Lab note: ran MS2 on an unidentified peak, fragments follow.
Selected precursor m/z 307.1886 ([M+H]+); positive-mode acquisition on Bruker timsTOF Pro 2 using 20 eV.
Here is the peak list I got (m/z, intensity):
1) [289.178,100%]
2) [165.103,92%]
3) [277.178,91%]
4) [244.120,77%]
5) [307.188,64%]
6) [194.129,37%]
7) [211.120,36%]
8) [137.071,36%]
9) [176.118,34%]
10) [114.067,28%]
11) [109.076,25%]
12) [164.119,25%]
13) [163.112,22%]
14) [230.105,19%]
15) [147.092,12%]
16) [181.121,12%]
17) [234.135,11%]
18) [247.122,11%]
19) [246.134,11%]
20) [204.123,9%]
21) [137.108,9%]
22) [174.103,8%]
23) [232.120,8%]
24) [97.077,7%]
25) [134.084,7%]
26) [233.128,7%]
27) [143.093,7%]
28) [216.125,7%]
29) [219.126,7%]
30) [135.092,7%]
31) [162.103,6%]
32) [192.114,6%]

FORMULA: C14H22N6O2
SMILES: Cc1nn(C)cc1C1OCCC1NCc1nc(N(C)C)no1
